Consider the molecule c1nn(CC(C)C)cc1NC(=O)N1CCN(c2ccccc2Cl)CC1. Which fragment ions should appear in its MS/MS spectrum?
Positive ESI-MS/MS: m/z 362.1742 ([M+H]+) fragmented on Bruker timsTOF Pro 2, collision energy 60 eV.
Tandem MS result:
110.036   1.00 [C4H4N3O+], 154.043   0.32 [C8H9ClN+], 119.074   0.15 [C8H9N+], 118.066   0.14 [C8H8N+], 82.041   0.07 [C3H4N3+], 166.098   0.02 [C8H12N3O+]
CCS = 199.2
